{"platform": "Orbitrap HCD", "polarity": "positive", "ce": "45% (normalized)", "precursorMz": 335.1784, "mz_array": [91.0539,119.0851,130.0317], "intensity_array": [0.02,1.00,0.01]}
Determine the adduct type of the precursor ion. [M+H]+. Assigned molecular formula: C18H26N2O2S. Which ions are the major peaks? 119.0851 C9H11+. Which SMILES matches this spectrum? Cc1ccc(C)c(CN2CCOC(C(=O)N3CCSCC3)C2)c1.
